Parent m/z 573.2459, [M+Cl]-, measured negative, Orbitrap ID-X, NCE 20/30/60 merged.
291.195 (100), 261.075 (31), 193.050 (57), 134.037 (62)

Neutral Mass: 538.2778
Candidate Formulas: C25H40ClFN8S (-0.8 ppm), C19H41F3N6O6S (+0.9 ppm), C28H42O10 (-2.4 ppm), C20H43ClN10OS2 (+2.6 ppm); 147 CHNOPSFCl formulas within 5 ppm
Formula: C28H42O10
Fragments: 291.195 C18H27O3-
Smiles: CC(=O)OC12CC(C)C(O)C1C=C(COC1OC(CO)C(O)C(O)C1O)CCC1C(C=C(C)C2=O)C1(C)C
